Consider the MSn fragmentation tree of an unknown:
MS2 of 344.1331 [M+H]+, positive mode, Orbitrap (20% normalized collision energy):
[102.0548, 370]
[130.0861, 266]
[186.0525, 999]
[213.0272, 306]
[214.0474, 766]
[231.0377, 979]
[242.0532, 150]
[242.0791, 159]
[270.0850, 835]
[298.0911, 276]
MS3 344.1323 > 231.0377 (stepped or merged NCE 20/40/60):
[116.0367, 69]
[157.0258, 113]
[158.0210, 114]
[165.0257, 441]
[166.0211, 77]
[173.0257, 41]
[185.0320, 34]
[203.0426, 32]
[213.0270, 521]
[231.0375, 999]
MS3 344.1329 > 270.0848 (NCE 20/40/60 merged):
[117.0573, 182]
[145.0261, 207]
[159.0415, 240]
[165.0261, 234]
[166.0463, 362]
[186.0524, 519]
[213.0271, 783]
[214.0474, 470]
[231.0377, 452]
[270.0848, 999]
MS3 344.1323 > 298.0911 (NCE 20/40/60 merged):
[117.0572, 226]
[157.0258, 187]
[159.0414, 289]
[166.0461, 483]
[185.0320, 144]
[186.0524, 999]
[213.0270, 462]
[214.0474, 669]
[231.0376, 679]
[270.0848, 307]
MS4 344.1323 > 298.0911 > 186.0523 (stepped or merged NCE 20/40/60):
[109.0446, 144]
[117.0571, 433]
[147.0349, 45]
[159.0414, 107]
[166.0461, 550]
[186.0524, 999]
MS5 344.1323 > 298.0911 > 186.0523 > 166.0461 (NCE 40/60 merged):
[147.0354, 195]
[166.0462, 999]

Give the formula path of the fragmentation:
C14H17F3N5O2+ -(C2H6O)-> C12H11F3N5O+
Formula	C14H16F3N5O2
Smiles	CCOCCCNC(=O)c1nnn(-c2ccc(C(F)(F)F)cc2)n1
